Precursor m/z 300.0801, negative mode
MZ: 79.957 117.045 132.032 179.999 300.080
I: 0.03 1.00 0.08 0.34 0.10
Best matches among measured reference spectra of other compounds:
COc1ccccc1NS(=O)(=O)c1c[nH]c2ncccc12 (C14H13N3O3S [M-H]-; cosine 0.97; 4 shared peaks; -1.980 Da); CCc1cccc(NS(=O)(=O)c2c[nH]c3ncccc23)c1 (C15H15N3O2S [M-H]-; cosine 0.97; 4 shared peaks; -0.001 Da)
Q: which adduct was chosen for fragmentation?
[M-H]-
Neutral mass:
301.0885
Elemental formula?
C15H15N3O2S
Rings/DBs:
10
Identify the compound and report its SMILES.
c1(NS(=O)(=O)c2c[nH]c3ncccc23)cc(C)ccc1C
Instrument:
Orbitrap ID-X
Energy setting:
30% (normalized)
